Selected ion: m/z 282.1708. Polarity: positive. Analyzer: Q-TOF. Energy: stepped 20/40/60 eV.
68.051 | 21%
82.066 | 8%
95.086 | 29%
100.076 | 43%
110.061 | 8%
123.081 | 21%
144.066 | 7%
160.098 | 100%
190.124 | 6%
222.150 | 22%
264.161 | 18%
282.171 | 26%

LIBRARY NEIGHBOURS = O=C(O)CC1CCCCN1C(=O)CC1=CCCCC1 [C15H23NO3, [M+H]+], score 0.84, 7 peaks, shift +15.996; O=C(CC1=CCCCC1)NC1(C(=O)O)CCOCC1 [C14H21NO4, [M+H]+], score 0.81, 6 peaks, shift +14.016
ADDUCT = [M+H]+
CANDIDATE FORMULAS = C12H24FNO5 (-1.2 ppm), C15H23NO4 (+2.9 ppm), C13H25F2NOS (+3.7 ppm); 14 CHNOPSFCl formulas within 10 ppm
FORMULA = C15H23NO4
PRECURSOR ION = C15H24NO4+
SMILES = COC1CC(CC(=O)O)N(C(=O)CC2=CCCCC2)C1
